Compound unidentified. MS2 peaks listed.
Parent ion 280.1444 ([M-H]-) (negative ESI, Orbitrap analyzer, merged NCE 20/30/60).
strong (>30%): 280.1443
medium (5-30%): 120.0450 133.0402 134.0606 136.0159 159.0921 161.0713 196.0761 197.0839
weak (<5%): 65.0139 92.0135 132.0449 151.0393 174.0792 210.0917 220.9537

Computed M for [M-H]-: 280.1444 + 1.0073 = 281.1517
Neutral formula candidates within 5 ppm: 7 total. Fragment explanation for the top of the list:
C12H19F4N3 +0.6 ppm, 2%
C10H16FN9 +1.4 ppm, 6%
C9H23N5O3S -1.7 ppm, 0%
C7H17F2N9O -2.6 ppm, 59%
C17H19N3O -4.0 ppm, 91%
Top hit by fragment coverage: C17H19N3O [-4.0 ppm, RDBE 10]
My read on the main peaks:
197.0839 C13H11NO-, loss of C4H7N2
196.0761 C13H10NO-, loss of C4H8N2
174.0792 C10H10N2O-, loss of C7H8N
161.0713 C9H9N2O-, loss of C8H9N
159.0921 C10H11N2-, loss of C7H7NO
120.0450 C7H6NO-, loss of C10H12N2
Substructure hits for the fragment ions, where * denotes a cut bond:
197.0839 *N(c1ccc(C)cc1)c1cccc(O)c1
196.0761 *N(c1ccc(C)cc1)c1cccc(O)c1
120.0450 *CN(*)c1cccc(O)c1
What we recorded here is phentolamine, with formula C17H19N3O and SMILES C(C1=NCCN1)N(c1ccc(C)cc1)c1cccc(O)c1.
Name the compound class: Organic nitrogen compounds > Organonitrogen compounds > Amines
